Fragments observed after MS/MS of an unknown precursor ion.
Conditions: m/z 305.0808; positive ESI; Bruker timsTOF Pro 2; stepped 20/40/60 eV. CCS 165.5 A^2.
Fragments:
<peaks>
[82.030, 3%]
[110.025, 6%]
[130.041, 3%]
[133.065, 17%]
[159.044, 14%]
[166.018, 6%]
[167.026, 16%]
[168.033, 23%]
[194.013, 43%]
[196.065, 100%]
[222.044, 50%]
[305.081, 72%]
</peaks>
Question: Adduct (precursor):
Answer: [M+H]+
Question: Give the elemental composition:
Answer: C14H13ClN4O2
Question: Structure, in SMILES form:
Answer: CCn1c(NC(=O)Cc2ccon2)nc2cc(Cl)ccc21
